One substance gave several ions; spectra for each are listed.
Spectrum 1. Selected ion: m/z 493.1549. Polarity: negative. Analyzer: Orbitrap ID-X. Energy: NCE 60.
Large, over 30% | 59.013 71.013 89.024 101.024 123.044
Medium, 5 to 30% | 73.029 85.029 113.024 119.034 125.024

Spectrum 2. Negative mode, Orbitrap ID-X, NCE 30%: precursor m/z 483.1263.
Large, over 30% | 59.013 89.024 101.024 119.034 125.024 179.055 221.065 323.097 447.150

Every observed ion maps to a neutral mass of 448.1567 from 493.1549 as [M+HCOO]-, 448.1569 from 483.1263 as [M+Cl]-.
What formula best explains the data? C19H28O12. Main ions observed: from the [M+HCOO]- precursor, 123.044 C7H7O2-, 101.024 C4H5O3-, 89.024 C3H5O3-, 71.013 C3H3O2-, 59.013 C2H3O2-. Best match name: Orcinol gentiobioside. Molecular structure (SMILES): Cc1cc(O)cc(OC2OC(COC3OC(CO)C(O)C(O)C3O)C(O)C(O)C2O)c1.
